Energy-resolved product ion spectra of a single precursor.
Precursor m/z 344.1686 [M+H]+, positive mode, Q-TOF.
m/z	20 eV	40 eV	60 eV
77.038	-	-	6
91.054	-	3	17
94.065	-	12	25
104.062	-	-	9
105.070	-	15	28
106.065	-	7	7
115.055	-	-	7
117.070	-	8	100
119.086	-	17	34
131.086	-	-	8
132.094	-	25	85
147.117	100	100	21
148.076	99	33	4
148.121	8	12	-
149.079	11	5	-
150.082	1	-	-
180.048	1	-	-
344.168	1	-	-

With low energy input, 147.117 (C11H15+) is the prominent product ion; with high energy input, 117.070 (C9H9+) is.
{"fragments": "148.076 C9H10NO+, 147.117 C11H15+, 132.094 C10H12+, 119.086 C9H11+, 117.070 C9H9+, 94.065 C6H8N+, 91.054 C7H7+", "formula": "C20H25NO2S", "smiles": "CC(C)(C)c1ccc(CS(=O)CCC(=O)Nc2ccccc2)cc1", "name": "3-[(4-tert-butylphenyl)methanesulfinyl]-N-phenylpropanamide"}
